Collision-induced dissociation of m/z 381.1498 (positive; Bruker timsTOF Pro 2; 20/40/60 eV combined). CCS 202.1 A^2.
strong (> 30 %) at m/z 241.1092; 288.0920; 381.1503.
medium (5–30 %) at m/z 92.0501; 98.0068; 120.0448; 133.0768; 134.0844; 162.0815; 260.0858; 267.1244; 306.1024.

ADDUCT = [M+H]+
NEUTRAL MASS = 380.1419
PRECURSOR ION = C19H21N6OS+
FRAGMENTS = 288.0920 C13H14N5OS+; 267.1244 C15H15N4O+; 241.1092 C13H13N4O+; 134.0844 C8H10N2+; 133.0768 C8H9N2+; 120.0448 C7H6NO+; 98.0068 C4H4NS+; 92.0501 C6H6N+
FORMULA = C19H20N6OS
RDBE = 13
GROUPS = amide, tertiary amine, aniline nitrogen, benzene ring, piperazine, thiazole
SMILES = O=C(Nc1ccccc1)c1ccc(N2CCN(Cc3cscn3)CC2)nn1
NAME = N-phenyl-6-{4-[(1,3-thiazol-4-yl)methyl]piperazin-1-yl}pyridazine-3-carboxamide
